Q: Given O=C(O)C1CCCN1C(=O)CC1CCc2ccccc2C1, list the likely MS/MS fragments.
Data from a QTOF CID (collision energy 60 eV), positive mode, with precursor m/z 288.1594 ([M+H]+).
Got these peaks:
strong (>30%): 127.0547 [C10H7+] 128.0626 [C10H8+] 129.0703 [C10H9+]
medium (5-30%): 70.0661 [C4H8N+] 91.0547 [C7H7+] 115.0550 [C9H7+]
weak (<5%): 77.0398 [C6H5+] 117.0706 [C9H9+]
CCS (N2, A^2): 164.9
